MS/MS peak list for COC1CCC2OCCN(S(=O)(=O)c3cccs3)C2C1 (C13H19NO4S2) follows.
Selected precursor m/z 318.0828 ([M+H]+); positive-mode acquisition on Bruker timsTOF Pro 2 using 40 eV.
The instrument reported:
77.0390 <77> 79.0545 <172> 81.0701 <58> 82.9954 <57> 98.9901 <225> 108.0810 <29> 110.0729 <31> 111.0803 <79> 139.0989 <29> 146.9576 <999> 148.9537 <135> 189.9999 <142>
Ion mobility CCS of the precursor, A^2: 161.6
